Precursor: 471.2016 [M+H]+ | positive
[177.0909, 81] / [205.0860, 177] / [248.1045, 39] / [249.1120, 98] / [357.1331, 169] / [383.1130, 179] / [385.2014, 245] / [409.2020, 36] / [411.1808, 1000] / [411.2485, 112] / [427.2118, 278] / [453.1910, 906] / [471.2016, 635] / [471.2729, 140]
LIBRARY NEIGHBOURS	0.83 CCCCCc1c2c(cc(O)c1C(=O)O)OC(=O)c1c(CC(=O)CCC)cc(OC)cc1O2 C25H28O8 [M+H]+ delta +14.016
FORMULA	C26H30O8
PRECURSOR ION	C26H31O8+
FRAGMENTS	453.1910 C26H29O7+, 427.2118 C25H31O6+, 411.1808 C24H27O6+, 385.2014 C23H29O5+, 383.1130 C21H19O7+
CLASS	Depsides and depsidones
NP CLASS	Polyketides; Aromatic polyketides
SMILES	CCCCCC(=O)Cc1cc(O)cc2c1C(=O)Oc1cc(O)c(C(=O)O)c(CCCCC)c1O2
NAME	Physodic acid
REPORTED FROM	Hypogymnia vittata, Hypogymnia tubulosa, Hypogymnia physodes, Hypogymnia enteromorphoides
INSTRUMENT	Orbitrap ID-X
COLLISION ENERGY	20% (normalized)
